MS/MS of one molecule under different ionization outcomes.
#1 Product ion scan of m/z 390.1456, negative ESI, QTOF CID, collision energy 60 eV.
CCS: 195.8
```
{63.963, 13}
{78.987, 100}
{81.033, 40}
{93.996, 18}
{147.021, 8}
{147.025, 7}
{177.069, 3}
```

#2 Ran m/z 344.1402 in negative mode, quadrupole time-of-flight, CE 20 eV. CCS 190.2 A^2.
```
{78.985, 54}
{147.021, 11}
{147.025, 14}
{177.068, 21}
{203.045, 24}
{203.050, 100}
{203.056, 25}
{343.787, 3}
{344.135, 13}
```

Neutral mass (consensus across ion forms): 345.1474 from 390.1456 as [M+HCOO]-; 345.1475 from 344.1402 as [M-H]-
From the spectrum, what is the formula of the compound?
C13H23N5O4S
Product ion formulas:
from the [M-H]- precursor, 203.050 C7H11N2O3S-; 78.985 CH3O2S-
Structure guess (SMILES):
COCCn1cc(NC(=O)NC2CCN(S(C)(=O)=O)CC2)cn1
